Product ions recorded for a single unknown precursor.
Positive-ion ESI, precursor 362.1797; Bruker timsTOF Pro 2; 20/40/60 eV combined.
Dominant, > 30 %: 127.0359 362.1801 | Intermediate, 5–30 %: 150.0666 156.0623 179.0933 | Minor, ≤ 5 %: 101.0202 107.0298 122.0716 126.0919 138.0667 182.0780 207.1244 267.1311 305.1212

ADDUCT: [M+H]+
FORMULA: C18H21F2N5O
SMILES: O=C(NCC1CN(Cc2ccc(F)c(F)c2)C1)C1CCc2nncn2C1
